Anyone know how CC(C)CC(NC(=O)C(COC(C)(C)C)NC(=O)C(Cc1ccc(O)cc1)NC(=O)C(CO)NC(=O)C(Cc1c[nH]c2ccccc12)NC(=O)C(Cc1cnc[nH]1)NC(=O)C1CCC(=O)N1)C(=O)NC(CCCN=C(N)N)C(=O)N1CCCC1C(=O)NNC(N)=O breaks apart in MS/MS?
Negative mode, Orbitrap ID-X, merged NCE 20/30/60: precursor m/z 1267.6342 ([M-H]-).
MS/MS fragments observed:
93.045 377 C5H5N2-
95.024 294
111.020 314 C4H3N2O2-
113.035 335 C4H5N2O2-
127.051 339 C5H7N2O2-
128.082 312 C5H10N3O-
132.056 234
175.062 249
196.109 289
210.124 378
252.145 480
449.263 999
